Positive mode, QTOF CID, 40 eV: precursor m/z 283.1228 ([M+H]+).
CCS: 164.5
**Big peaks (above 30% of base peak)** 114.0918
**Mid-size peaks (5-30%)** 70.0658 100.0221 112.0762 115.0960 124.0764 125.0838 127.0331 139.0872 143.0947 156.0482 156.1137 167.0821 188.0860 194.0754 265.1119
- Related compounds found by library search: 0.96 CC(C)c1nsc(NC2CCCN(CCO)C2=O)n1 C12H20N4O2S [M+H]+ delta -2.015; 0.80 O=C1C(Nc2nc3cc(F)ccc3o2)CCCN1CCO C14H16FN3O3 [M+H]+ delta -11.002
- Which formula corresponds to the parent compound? C12H18N4O2S
- What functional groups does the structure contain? lactam, alcohol
- SMILES: O=C1C(Nc2nc(C3CC3)ns2)CCCN1CCO
